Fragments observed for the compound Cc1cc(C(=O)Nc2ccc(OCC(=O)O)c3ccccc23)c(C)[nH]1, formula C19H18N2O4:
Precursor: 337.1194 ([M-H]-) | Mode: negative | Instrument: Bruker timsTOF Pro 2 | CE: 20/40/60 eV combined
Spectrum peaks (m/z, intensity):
94.0668 <13> C6H8N-
128.0503 <5> C9H6N-
157.0532 <3> C10H7NO-
158.0614 <11> C10H8NO-
184.0405 <22> C11H6NO2-
279.1149 <100> C17H15N2O2-
337.1212 <4> C19H17N2O4-
CCS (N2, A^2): 171.1
